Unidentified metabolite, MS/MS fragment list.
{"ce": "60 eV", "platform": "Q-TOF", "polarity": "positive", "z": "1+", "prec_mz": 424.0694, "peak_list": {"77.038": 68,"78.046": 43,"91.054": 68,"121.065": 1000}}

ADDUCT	[M+H]+
NEUTRAL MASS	423.0616
DIAGNOSTIC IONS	121.065 = methoxybenzyl; 91.054 = benzyl/tropylium; 77.038 = phenyl
FORMULA	C18H22BrN3O2S
RDBE	9
SMILES	COc1ccc(CN2CCCN(C(=O)c3nc(C)sc3Br)CC2)cc1
